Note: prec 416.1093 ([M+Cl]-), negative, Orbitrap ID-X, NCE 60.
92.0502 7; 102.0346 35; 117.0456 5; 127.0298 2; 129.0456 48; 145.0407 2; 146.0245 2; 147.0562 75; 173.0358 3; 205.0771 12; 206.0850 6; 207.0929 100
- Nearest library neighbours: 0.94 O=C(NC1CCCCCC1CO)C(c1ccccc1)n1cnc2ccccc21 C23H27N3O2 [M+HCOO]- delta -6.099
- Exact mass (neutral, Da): 381.1401
- Which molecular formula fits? C20H17F2N5O
- Assigned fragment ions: 207.0929 C14H11N2-; 205.0771 C14H9N2-; 129.0456 C8H5N2-; 117.0456 C7H5N2-; 102.0346 C7H4N-
- Translate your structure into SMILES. Cn1ncc(NC(=O)C(c2ccccc2)n2cnc3ccccc32)c1C(F)F
